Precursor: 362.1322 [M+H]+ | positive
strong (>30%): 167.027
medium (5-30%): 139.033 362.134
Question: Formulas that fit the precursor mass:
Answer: C21H19N3OS (+0.1 ppm), C10H24FN5O4S2 (-1.2 ppm), C10H19ClF3N7O2 (+2.3 ppm), C15H22Cl2FN5 (+3.6 ppm), C10H21F2N5O5S (+4.9 ppm); 48 CHNOPSFCl formulas within 5 ppm
Question: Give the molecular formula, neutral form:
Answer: C21H19N3OS
Question: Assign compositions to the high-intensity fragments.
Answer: 167.027 C7H7N2OS+; 139.033 C6H7N2S+
Question: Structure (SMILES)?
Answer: Cc1ccnc(SCC(=O)N2c3ccccc3CCc3ccccc32)n1
Question: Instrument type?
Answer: Orbitrap ID-X
Question: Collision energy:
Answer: NCE 20%
